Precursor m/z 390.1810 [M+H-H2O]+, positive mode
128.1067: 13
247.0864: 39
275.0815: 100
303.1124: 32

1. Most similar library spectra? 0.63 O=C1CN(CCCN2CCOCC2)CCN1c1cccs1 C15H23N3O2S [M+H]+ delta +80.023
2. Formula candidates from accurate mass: C23H25N3O4 (-0.5 ppm), C15H27ClFN7O3 (-1.2 ppm), C23H31ClFNS (-1.7 ppm), C17H26N7O3P (+2.0 ppm), C20H26FN3O5 (-3.3 ppm); 50 CHNOPSFCl formulas within 5 ppm
3. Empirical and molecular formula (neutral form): C23H25N3O4
4. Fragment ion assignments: 303.1124 C19H15N2O2+, 275.0815 C17H11N2O2+, 247.0864 C16H11N2O+
5. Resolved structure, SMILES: O=C(Nc1ccccc1C(=O)NCCCN1CCOCC1)c1cc2ccccc2o1
6. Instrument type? Orbitrap ID-X
7. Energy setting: 60% (normalized)
